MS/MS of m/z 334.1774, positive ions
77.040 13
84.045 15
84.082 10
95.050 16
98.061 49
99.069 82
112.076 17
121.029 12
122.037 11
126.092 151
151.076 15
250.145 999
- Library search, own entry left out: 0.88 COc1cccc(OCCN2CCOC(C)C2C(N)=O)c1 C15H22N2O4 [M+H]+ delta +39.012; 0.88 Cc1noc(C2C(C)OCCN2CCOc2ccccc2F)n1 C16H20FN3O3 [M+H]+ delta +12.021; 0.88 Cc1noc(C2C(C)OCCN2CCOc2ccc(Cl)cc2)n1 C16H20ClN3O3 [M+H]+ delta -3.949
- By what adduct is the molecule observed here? [M+H]+
- Formulas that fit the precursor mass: C18H19N7 (-0.2 ppm), C17H23N3O4 (+3.8 ppm), C11H24N7O3P (+6.9 ppm), C10H20FN9O3 (+8.4 ppm), C13H25FN5O2P (-8.6 ppm); 33 CHNOPSFCl formulas within 10 ppm
- Top-ranked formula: C17H23N3O4
- Resolved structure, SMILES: c1ccc(OC)c(OCCN2CCOC(C)C2c2nc(C)no2)c1
- Which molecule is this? (2R,3S)-4-[2-(2-methoxyphenoxy)ethyl]-2-methyl-3-(3-methyl-1,2,4-oxadiazol-5-yl)morpholine
- Instrument: Bruker timsTOF Pro 2
- CE: stepped 20/40/60 eV
- Collision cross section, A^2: 169.1
